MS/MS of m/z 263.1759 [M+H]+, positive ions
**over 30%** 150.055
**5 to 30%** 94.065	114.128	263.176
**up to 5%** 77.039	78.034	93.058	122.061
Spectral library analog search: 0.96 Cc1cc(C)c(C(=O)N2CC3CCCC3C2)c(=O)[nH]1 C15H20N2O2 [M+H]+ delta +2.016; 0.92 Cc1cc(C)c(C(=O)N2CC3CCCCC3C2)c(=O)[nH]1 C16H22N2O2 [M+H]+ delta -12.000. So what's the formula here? C15H22N2O2. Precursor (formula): C15H23N2O2+. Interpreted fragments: 150.055 C8H8NO2+, 114.128 C7H16N+, 94.065 C6H8N+, 93.058 C6H7N+. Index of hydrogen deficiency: 6. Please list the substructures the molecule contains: amide, pyridine, long alkyl chain. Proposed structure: Cc1cc(C)c(C(=O)N2CCCCCCC2)c(=O)[nH]1. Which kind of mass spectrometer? Bruker timsTOF Pro 2. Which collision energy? stepped 20/40/60 eV. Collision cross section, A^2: 160.4.
